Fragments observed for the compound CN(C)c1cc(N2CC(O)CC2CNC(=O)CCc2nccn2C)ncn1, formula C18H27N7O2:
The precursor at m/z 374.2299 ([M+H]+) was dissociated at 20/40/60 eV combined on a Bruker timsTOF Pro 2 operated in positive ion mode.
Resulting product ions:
TALL [over 30%]: [137.072 [C7H9N2O+], 374.231 [C18H28N7O2+]]
MEDIUM [5 to 30%]: [95.061 [C5H7N2+], 203.130 [C11H15N4+], 221.141 [C11H17N4O+], 238.167 [C11H20N5O+]]
SHORT [up to 5%]: [109.077 [C6H9N2+], 163.099 [C8H11N4+]]
CCS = 193.9
